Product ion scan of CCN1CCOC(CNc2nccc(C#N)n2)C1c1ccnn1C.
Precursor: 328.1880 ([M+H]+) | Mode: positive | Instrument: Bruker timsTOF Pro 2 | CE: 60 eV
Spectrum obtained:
**big peaks (above 30% of base peak)** 125.0714, 133.0515
**mid-size peaks (5-30%)** 95.0609, 96.0686, 106.0405, 126.0919, 104.0250, 98.0606, 79.0300, 72.0818, 97.0760, 107.0607, 109.0765, 100.0761, 80.0502
**small peaks (below 5%)** 70.0662
